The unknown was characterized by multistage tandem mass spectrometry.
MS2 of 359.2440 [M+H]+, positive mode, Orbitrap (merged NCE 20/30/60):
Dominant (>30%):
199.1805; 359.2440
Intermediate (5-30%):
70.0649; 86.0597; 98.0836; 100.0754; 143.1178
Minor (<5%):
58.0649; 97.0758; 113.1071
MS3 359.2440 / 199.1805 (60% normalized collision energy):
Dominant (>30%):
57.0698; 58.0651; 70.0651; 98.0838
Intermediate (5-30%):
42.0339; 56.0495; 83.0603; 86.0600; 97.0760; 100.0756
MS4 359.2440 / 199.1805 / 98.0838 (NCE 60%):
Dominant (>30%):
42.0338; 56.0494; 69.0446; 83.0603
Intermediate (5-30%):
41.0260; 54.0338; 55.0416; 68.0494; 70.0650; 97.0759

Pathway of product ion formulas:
C20H31N4O2+, minus C9H8N2O gives C11H23N2O+, minus C6H13O gives C5H10N2+
Question: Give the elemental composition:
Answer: C20H30N4O2
Question: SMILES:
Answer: Cc1ccc(-c2noc(CN3CCN(CC(O)C(C)(C)C)CC3)n2)cc1
